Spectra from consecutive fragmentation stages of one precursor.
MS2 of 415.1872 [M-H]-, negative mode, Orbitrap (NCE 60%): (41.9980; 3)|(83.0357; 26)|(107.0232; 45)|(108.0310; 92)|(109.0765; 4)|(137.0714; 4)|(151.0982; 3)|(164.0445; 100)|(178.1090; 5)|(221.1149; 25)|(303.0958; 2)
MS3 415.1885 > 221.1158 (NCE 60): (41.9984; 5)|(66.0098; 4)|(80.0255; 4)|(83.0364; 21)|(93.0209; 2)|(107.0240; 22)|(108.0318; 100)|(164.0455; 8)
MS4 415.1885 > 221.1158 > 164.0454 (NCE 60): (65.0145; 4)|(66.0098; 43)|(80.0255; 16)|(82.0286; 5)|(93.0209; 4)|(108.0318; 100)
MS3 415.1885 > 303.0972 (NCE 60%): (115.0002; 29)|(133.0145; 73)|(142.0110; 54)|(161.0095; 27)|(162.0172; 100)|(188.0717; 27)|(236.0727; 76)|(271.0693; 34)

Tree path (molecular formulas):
C23H23N6O2- -(C14H10O)-> C9H13N6O- -(C4H9)-> C5H4N6O-
1. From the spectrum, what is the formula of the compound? C23H24N6O2
2. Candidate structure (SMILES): CC(C)CC(NC(=O)Cc1ccc(-c2ccccc2)cc1)c1nc(-c2ncn[nH]2)no1
